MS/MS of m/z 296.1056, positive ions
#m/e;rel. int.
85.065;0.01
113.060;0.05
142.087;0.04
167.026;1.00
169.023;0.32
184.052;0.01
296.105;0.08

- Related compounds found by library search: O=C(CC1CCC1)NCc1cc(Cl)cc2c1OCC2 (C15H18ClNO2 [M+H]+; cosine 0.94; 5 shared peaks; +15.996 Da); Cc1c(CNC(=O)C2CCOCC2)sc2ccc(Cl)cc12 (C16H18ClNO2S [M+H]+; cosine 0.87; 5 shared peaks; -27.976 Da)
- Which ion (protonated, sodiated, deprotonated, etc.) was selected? [M+H]+
- Formula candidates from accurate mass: C15H18ClNO3 (+2.7 ppm), C13H14F5NO (-4.2 ppm), C21H13NO (-4.7 ppm), C9H16F2N5O2P (-9.0 ppm); 36 CHNOPSFCl formulas within 10 ppm
- Neutral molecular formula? C15H18ClNO3
- Substructure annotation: amide, benzene ring, aryl chloride
- Elucidated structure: O=C(NCc1cc(Cl)cc2c1OCC2)C1CCCOC1
- Instrument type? Bruker timsTOF Pro 2
- Energy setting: 20 eV
- CCS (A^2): 167.4
